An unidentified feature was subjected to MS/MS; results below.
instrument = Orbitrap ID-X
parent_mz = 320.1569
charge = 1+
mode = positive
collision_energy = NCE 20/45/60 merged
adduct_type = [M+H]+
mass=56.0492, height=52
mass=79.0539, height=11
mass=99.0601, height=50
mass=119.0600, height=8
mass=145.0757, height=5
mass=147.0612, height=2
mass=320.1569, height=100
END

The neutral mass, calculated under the [M+H]+ assumption, is 320.1569 - 1.0073 = 319.1496 Da.
formula_candidates=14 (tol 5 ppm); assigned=C17H19F2N3O; error=0.0 ppm; rdbe=9
Reading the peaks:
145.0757 C9H9N2+, loss of C8H11F2NO
119.0600 C7H7N2+, loss of C10H13F2NO
99.0601 C6H8F+, loss of C11H12FN3O
79.0539 C6H7+, loss of C11H13F2N3O
56.0492 C3H6N+, loss of C14H14F2N2O
For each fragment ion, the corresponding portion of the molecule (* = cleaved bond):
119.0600 *n1cnc2ccccc21
56.0492 *C1CN(*)C1
Our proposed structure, O=C(C1CCC(F)(F)CC1)N1CC(n2cnc3ccccc32)C1, matches the formula C17H19F2N3O.
